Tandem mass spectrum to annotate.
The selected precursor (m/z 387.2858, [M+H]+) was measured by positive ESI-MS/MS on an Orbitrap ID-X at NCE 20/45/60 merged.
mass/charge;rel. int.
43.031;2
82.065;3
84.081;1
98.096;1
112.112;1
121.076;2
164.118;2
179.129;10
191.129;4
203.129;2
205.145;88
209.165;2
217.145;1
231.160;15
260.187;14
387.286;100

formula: C21H34N6O
groups: amide; tertiary amine; aniline nitrogen; piperazine; pyrrolidine; pyrimidine
smiles: Cc1nc(N2CCCC2)cc(N2CCN(CC(=O)N3CCCCCC3)CC2)n1
